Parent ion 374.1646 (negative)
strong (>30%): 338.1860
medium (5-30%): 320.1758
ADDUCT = [M+Cl]-
NEUTRAL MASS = 339.1947
FORMULA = C20H25N3O2
INSTRUMENT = Orbitrap ID-X
COLLISION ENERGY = 20% (normalized)
